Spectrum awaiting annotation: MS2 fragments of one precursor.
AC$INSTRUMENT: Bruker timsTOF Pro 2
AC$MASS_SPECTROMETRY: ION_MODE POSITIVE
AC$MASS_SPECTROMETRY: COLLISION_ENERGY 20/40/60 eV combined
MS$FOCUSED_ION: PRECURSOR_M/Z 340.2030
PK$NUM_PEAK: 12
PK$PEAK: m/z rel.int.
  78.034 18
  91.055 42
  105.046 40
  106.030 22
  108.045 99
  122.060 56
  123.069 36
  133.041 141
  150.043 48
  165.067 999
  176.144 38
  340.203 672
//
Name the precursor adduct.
[M+H]+
Predicted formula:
C20H25N3O2
Name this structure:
N-[(6-methoxypyridin-3-yl)methyl]-3-methyl-3-phenylpiperidine-1-carboxamide
Predicted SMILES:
COc1ccc(CNC(=O)N2CCCC(C)(c3ccccc3)C2)cn1
